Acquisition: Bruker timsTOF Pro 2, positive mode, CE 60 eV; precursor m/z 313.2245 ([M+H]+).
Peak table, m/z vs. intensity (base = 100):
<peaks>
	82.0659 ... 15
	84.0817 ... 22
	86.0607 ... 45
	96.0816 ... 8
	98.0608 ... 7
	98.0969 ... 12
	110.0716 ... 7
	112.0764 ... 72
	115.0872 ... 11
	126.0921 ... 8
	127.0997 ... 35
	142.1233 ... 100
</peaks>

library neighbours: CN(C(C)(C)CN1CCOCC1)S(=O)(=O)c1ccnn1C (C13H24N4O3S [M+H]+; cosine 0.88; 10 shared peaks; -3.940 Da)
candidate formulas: C15H28N4O3 (+3.5 ppm), C10H29ClN8O (+6.2 ppm), C9H29N8O2P (+6.8 ppm), C20H28N2O (-9.4 ppm); 10 CHNOPSFCl formulas within 10 ppm
formula: C15H28N4O3
fragments: 142.1233 C8H16NO+; 112.0764 C6H10NO+; 86.0607 C4H8NO+; 84.0817 C5H10N+; 82.0659 C5H8N+
rdbe: 4
smiles: CN1CC(NC(=O)NC(C)(C)CN2CCOCC2)CCC1=O
name: 1-[2-methyl-1-(morpholin-4-yl)propan-2-yl]-3-(1-methyl-6-oxopiperidin-3-yl)urea
